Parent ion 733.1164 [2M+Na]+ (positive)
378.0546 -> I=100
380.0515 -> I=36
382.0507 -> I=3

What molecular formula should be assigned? C16H18ClNO4S. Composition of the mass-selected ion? C32H36Cl2N2NaO8S2+. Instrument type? Bruker timsTOF Pro 2. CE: stepped 20/40/60 eV. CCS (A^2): 253.3.
